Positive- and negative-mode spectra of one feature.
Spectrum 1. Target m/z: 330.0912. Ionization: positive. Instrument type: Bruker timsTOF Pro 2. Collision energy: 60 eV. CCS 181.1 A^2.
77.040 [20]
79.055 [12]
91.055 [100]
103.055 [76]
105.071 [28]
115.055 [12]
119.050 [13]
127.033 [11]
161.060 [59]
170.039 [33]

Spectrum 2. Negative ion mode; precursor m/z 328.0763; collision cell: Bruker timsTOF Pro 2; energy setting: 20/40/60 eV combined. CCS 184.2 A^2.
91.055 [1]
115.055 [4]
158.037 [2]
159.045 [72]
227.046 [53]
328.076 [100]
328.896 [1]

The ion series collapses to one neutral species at 329.0839 from 330.0912 as [M+H]+, 329.0836 from 328.0763 as [M-H]-.
{"formula": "C16H15N3O3S", "fragments": "from the [M-H]- precursor, 159.045 C10H7O2-; 115.055 C9H7-", "smiles": "Cc1ccc2oc(C(=O)Nc3nnc(C(C)C)s3)cc(=O)c2c1"}
